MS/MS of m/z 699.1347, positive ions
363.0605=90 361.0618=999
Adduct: [2M+Na]+
Neutral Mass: 338.0725
Formula: C18H14N2O3S
Instrument: Bruker timsTOF Pro 2
Collision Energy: 20/40/60 eV combined
Ccs: 257.2
